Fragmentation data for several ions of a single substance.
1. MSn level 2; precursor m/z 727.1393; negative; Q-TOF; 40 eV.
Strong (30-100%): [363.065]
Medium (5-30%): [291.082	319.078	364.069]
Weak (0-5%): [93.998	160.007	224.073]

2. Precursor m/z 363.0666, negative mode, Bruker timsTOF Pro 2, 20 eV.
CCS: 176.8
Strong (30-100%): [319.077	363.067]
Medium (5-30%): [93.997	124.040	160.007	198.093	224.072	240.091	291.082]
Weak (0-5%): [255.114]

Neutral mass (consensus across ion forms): 364.0733 from 727.1393 as [2M-H]-, 364.0739 from 363.0666 as [M-H]-
- Deduce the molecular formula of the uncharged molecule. C16H16N2O6S
- Main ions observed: from the [M-H]- precursor, 319.077 C15H15N2O4S-; 291.082 C14H15N2O3S-; 224.072 C14H10NO2-; 124.040 C6H6NO2-; 93.997 CH4NO2S-
- Best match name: 2-[5-(methylsulfamoyl)furan-2-carbonyl]-1,2,3,4-tetrahydroisoquinoline-3-carboxylic acid
- Compound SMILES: CNS(=O)(=O)c1ccc(C(=O)N2Cc3ccccc3CC2C(=O)O)o1
